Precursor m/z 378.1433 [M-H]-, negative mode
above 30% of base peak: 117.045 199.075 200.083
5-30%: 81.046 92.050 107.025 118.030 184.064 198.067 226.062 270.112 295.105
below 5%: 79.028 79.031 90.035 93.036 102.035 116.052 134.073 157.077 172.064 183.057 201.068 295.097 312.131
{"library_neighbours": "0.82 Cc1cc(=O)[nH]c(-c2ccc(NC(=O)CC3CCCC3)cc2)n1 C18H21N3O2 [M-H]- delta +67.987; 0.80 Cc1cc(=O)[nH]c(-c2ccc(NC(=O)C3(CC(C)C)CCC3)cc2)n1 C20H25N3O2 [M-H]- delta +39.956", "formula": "C19H20F3N3O2", "fragments": "270.112 C14H15F3NO-; 200.083 C11H10N3O-; 198.067 C11H8N3O-; 184.064 C11H8N2O-; 118.030 C7H4NO-; 107.025 C5H3N2O-; 92.050 C6H6N-; 81.046 C4H5N2-", "rdbe": "10", "smiles": "Cc1cc(=O)[nH]c(-c2ccc(NC(=O)C3CCCC(C(F)(F)F)C3)cc2)n1", "instrument": "Bruker timsTOF Pro 2", "collision_energy": "60 eV", "ccs": "205.7"}
